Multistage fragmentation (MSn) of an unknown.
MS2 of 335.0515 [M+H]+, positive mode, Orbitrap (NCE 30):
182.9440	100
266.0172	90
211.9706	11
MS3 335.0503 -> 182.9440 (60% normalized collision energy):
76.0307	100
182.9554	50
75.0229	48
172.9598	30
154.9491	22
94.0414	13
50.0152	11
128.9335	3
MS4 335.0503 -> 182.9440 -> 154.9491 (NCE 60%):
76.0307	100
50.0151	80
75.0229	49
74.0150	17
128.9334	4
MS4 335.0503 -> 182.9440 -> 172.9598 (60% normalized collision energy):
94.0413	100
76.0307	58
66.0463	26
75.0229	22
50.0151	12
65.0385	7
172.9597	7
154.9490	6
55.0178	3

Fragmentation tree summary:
C14H16BrN4O+ -(C7H12N4)-> C7H4BrO+ -(CO)-> C6H4Br+
1. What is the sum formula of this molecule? C14H15BrN4O
2. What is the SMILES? O=C(c1cccc(Br)c1)N1CCC(n2ccnn2)CC1
